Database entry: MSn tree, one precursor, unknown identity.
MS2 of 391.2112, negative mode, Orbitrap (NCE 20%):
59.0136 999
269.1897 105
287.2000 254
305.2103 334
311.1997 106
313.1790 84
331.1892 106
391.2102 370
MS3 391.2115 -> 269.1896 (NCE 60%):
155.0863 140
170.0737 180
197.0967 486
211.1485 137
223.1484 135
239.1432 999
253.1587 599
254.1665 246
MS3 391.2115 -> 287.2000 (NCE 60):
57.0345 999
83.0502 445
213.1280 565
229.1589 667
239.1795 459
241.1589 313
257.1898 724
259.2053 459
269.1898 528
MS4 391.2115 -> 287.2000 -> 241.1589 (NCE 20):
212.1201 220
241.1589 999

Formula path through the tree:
C22H31O6- -(C3H6O5)-> C19H25O-
C22H31O6- -(C3H4O4)-> C19H27O2- -(C2H6O)-> C17H21O-
1. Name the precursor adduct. [M-H]-
2. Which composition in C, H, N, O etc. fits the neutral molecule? C22H32O6
3. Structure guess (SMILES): CC(=O)OCC(=CC(=O)O)CCC1C(C=O)=CC(O)C2C(C)(C)CCCC12C
